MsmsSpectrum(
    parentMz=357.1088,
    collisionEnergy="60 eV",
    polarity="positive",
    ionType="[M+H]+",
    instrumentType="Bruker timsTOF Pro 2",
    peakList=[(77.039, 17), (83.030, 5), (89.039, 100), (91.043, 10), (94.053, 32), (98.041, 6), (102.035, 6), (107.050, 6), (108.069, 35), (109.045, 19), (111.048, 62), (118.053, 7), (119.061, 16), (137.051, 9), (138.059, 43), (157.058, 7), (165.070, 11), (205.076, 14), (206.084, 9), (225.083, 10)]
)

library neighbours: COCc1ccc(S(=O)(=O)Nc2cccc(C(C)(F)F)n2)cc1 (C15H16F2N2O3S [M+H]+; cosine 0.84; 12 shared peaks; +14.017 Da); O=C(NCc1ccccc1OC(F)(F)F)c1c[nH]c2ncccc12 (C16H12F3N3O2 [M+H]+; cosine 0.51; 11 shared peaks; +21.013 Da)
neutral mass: 356.1006
candidate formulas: C11H13F5N6O2 (-1.4 ppm), C16H18F2N2O3S (+2.5 ppm), C24H17FS (-5.5 ppm), C13H16F4N2O5 (+5.6 ppm), C11H17ClN10S (-8.9 ppm); 110 CHNOPSFCl formulas within 10 ppm
formula: C16H18F2N2O3S
fragments: 157.058 C7H7F2N2+; 137.051 C7H6FN2+; 119.061 C7H7N2+; 118.053 C7H6N2+; 109.045 C7H6F+; 107.050 C7H7O+
smiles: CCOCc1cccc(S(=O)(=O)Nc2cccc(C(C)(F)F)n2)c1
